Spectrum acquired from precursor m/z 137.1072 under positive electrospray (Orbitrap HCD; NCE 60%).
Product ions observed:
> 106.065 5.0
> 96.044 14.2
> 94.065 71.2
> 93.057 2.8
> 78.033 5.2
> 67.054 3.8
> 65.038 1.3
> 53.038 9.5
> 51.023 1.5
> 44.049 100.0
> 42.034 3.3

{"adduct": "[M+H]+", "neutral_mass": "136.1000", "fragments": "94.065 C6H8N+, 78.033 C5H4N+, 44.049 C2H6N+", "formula": "C8H12N2", "groups": "secondary amine, pyridine", "smiles": "CNCCc1ccccn1", "name": "betahistine"}
